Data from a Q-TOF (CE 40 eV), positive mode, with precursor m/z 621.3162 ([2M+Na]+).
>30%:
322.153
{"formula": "C17H21N3O2", "fragments": "322.153 C17H21N3NaO2+"}
